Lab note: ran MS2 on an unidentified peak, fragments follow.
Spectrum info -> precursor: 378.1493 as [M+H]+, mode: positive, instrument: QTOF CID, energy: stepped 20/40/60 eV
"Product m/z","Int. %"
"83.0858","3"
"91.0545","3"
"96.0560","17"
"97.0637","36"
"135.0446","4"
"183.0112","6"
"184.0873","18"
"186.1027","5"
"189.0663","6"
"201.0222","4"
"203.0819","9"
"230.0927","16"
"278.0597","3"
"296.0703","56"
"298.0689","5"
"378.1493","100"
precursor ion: C18H24N3O4S+
formula: C18H23N3O4S
smiles: Cc1cc(NS(=O)(=O)c2ccc(CC(=O)O)cc2)nn1C1CCCCC1
